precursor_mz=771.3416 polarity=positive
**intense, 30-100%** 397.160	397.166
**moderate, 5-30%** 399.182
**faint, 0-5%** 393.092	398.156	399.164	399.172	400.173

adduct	[2M+Na]+
formula	C19H26N4O2S
instrument	Bruker timsTOF Pro 2
collision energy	20 eV
ccs	270.5
